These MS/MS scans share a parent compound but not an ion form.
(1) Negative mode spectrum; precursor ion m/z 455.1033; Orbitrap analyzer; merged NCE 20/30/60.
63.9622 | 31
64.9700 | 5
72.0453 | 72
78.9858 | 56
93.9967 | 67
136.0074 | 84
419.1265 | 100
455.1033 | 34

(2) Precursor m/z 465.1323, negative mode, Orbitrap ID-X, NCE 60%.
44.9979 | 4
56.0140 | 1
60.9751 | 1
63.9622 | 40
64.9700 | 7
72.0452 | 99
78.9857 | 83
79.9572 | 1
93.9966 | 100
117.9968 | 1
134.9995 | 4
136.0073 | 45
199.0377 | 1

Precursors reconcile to 420.1339 from 455.1033 as [M+Cl]-, 420.1341 from 465.1323 as [M+HCOO]-.
formula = C18H23F3N2O4S
fragments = from the [M+HCOO]- precursor, 136.0073 C3H6NO3S-, 93.9966 CH4NO2S-, 78.9857 CH3O2S-, 72.0452 C3H6NO-, 63.9622 O2S-
smiles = CNC(=O)CS(=O)(=O)C1CCN(C(=O)CCc2ccc(C(F)(F)F)cc2)CC1
